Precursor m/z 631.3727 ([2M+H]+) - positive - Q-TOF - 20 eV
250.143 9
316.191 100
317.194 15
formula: C19H25NO3
smiles: COc1ccc(CC(C)NC(=O)C2CC3C=CC2C3)cc1OC
